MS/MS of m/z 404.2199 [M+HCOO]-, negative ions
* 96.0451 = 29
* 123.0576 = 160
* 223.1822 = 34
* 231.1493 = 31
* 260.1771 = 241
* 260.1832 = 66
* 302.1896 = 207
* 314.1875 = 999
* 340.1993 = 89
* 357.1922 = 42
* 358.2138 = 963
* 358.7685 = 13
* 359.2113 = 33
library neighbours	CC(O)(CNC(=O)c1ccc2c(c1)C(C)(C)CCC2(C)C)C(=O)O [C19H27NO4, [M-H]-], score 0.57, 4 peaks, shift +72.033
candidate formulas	C20H29N3O3 (+2.2 ppm), C14H30N7O2P (+5.1 ppm), C15H29F4N3O2 (+5.9 ppm); 28 CHNOPSFCl formulas within 10 ppm
formula	C20H29N3O3
groups	amide, alcohol, piperidine, pyrrolidine
smiles	Cc1cc[nH]c1C(=O)N1CCC2(CC1)CC(C)N(C(=O)C1CC(O)C1)C2
instrument	Bruker timsTOF Pro 2
collision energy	40 eV
ccs	197.8
